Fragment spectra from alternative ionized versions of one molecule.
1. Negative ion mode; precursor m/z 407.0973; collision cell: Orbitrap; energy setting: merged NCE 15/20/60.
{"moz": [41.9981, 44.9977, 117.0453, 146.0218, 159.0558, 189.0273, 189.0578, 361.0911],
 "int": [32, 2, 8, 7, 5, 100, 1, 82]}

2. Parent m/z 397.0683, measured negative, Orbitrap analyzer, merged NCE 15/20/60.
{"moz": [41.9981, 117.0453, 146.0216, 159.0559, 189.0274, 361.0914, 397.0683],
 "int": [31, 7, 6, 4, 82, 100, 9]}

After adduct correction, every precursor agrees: 362.0991 from 407.0973 as [M+HCOO]-, 362.0989 from 397.0683 as [M+Cl]-.
1. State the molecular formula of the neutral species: C17H13F3N4O2
2. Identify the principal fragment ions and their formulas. from the [M+Cl]- precursor, 361.0914 C17H12F3N4O2-, 159.0559 C9H7N2O-, 146.0216 C6H3F3N-, 117.0453 C7H5N2-, 41.9981 CNO-
3. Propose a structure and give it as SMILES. O=C(NCCc1nnc(-c2ccccc2)o1)c1ccnc(C(F)(F)F)c1
